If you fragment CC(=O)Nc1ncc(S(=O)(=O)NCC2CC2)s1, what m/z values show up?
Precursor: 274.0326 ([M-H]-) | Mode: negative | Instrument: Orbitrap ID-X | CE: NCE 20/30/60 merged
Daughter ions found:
       m/z  intensity        ion
   57.9755          7       CNS-
   63.9623         63       O2S-
   64.9701         47      HO2S-
   83.0249          3
   95.9788         34     C3N2S-
  112.9815          3
  113.9891          8
  114.9967          2
  134.0276         82  C4H8NO2S-
  138.9966         65  C5H3N2OS-
  141.0123          4  C5H5N2OS-
  155.9994         31
  168.0595          6
  274.0319        100 C9H12N3O3S2-
